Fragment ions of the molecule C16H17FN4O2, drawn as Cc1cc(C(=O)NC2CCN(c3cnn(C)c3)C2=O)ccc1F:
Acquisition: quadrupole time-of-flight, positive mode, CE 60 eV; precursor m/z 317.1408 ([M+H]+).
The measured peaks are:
[137.0405,31] "C8H6FO+"
[109.0459,100] "C7H6F+"
[89.0394,3]
[83.0304,21]
